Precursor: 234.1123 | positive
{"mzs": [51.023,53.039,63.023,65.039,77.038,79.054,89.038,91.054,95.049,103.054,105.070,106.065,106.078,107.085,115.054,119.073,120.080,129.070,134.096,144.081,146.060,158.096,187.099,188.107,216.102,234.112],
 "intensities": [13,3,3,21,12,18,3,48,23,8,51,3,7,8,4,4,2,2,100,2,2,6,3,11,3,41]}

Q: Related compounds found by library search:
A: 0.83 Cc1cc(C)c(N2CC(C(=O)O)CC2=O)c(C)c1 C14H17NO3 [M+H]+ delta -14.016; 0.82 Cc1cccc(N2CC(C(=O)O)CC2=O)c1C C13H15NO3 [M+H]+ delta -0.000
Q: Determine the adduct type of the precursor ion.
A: [M+H]+
Q: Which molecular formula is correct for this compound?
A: C13H15NO3
Q: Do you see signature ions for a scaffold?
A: 77.038 = phenyl
Q: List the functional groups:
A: carboxylic acid, lactam, benzene ring
Q: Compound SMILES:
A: Cc1ccc(N2CC(C(=O)O)CC2=O)cc1C
Q: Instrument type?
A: Orbitrap ID-X, MSn scans merged into one pseudo-MS2
Q: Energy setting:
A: stepped or merged NCE 20/30/40/45/60
